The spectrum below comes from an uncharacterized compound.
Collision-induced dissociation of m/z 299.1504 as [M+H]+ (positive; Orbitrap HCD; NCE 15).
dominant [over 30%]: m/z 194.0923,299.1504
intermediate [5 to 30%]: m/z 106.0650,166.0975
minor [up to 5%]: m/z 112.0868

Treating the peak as [M+H]+ leaves a neutral of 299.1504 - 1.0073 = 298.1431 Da.
Accurate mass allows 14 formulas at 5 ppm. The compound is C16H18N4O2 (+0.5 ppm, 10 rings plus double bonds).
Going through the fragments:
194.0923 C9H12N3O2+, loss of C7H7N
166.0975 C8H12N3O+, loss of C8H7NO
112.0868 C5H10N3+, loss of C11H9NO2
106.0650 C7H8N+, loss of C9H11N3O2
Annotation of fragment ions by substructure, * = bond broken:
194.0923 *C(=O)CC(*)C(=O)Nc1c(C)n[nH]c1C
112.0868 *Nc1c(C)n[nH]c1C
106.0650 *CN(*)c1ccccc1
The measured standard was N-(3,5-dimethyl-1H-pyrazol-4-yl)-5-oxo-1-phenylpyrrolidine-3-carboxamide (C16H18N4O2), SMILES Cc1n[nH]c(C)c1NC(=O)C1CC(=O)N(c2ccccc2)C1.
